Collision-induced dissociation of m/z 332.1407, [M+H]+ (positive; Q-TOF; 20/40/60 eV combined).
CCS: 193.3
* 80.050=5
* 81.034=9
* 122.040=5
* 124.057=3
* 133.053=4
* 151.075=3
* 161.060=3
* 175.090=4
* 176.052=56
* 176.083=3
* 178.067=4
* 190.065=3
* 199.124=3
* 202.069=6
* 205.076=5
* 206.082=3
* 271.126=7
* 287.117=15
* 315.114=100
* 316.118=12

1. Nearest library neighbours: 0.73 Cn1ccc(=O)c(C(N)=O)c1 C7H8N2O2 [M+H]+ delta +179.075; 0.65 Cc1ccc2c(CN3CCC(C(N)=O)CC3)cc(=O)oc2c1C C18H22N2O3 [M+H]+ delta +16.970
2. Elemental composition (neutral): C17H18FN3O3
3. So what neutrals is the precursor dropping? H3N (ammonia) to 315.114
4. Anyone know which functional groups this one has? amide, lactam, primary amine, benzene ring, furan, aryl fluoride
5. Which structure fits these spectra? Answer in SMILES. c1(CN)ccc(C(=O)N(C)C2CCN(c3ccccc3F)C2=O)o1
6. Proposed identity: 5-(aminomethyl)-N-[1-(2-fluorophenyl)-2-oxopyrrolidin-3-yl]-N-methylfuran-2-carboxamide
